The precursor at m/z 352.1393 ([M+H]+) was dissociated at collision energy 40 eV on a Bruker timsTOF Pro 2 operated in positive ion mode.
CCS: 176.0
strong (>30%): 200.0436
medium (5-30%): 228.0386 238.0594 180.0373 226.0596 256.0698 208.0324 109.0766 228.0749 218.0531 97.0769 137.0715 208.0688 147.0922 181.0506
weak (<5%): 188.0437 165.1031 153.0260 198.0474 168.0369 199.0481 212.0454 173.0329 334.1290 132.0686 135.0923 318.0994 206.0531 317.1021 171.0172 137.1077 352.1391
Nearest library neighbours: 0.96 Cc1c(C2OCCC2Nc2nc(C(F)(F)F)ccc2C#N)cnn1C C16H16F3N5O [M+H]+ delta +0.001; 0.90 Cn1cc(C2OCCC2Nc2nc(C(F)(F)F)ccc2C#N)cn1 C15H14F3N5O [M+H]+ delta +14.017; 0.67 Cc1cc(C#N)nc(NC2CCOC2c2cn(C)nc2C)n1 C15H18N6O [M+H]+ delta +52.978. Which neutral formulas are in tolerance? C10H21N7O5S (-1.3 ppm), C16H16F3N5O (+3.8 ppm), C9H24F2N5O3PS (+4.2 ppm), C14H21N7S2 (+5.8 ppm), C13H25N3O4S2 (+9.6 ppm); 64 CHNOPSFCl formulas within 10 ppm. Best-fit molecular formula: C16H16F3N5O. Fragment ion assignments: 238.0594 C11H7F3N3+, 228.0386 C9H5F3N3O+, 200.0436 C8H5F3N3+. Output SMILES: Cc1nn(C)cc1C1OCCC1Nc1nc(C(F)(F)F)ccc1C#N.
